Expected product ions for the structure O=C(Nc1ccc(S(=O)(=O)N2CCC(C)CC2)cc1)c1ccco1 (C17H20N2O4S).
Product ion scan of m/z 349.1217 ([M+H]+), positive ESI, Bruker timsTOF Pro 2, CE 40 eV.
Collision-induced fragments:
Strong [>30%] | 95.0130 [C5H3O2+]	186.0555 [C11H8NO2+]
Medium [5-30%] | 65.0389 [C5H5+]	93.0337	98.0965 [C6H12N+]	100.1124 [C6H14N+]	130.0655	158.0597 [C10H8NO+]
Weak [<5%] | 128.0497	202.0504	250.0165 [C11H8NO4S+]
Ion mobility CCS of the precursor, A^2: 184.0
